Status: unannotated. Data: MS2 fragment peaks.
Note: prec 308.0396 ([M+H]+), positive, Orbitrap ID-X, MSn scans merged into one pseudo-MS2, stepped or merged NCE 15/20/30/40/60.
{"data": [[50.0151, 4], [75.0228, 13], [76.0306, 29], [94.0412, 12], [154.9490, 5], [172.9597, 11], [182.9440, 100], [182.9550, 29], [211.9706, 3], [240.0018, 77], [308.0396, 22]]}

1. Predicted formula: C13H14BrN3O
2. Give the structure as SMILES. O=C(NCCCn1ccnc1)c1ccccc1Br
